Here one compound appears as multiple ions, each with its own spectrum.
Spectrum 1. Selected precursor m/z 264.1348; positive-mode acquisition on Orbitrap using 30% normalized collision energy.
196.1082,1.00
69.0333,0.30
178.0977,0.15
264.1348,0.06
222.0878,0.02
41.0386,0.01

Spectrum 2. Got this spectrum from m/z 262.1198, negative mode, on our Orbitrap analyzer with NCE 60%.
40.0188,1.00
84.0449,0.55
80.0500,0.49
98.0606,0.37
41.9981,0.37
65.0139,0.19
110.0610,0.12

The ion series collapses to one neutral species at 263.1275 from 264.1348 as [M+H]+, 263.1271 from 262.1198 as [M-H]-.
Q: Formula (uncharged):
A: C13H17N3O3
Q: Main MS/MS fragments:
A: from the [M-H]- precursor, 98.0606 C5H8NO-; 84.0449 C4H6NO-; 80.0500 C5H6N-; 41.9981 CNO-; 40.0188 C2H2N-
Q: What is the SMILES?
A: O=C(O)c1cc(C2CCN(C(=O)C3CC3)CC2)[nH]n1
